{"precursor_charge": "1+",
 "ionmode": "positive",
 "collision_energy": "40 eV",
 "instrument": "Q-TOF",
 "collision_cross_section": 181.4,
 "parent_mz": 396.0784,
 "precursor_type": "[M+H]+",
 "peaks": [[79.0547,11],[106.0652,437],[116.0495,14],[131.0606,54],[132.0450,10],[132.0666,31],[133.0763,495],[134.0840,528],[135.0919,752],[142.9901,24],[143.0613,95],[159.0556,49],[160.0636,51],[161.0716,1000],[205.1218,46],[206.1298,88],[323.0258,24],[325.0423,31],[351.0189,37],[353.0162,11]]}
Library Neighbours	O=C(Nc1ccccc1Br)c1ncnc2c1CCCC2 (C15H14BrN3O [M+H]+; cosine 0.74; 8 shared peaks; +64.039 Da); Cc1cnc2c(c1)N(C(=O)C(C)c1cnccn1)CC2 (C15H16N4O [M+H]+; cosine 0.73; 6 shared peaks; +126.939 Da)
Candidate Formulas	C17H18ClN3O4S (+1.2 ppm), C16H23Cl2NO4S (-3.4 ppm), C13H24Cl2FNO5S (-6.3 ppm); 186 CHNOPSFCl formulas within 10 ppm
Formula	C17H18ClN3O4S
Fragments	161.0716 C9H9N2O+; 135.0919 C8H11N2+; 134.0840 C8H10N2+
Rdbe	10
Name	6-(3-chloro-2-hydroxybenzenesulfonamido)-N-ethyl-2,3-dihydro-1H-indole-1-carboxamide
Smiles	CCNC(=O)N1CCc2ccc(NS(=O)(=O)c3cccc(Cl)c3O)cc21
